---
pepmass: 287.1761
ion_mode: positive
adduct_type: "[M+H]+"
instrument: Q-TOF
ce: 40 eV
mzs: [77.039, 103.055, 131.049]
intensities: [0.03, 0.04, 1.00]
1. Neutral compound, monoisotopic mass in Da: 286.1681
2. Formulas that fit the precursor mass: C10H22N8S (0.0 ppm), C12H25F3N2S (-0.8 ppm), C17H22N2O2 (+2.4 ppm); 16 CHNOPSFCl formulas within 10 ppm
3. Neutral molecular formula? C17H22N2O2
4. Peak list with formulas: 131.049 C9H7O+, 103.055 C8H7+
5. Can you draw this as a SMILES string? c1ccc2oc(CNCC3CN(C4CC4)CCO3)cc2c1
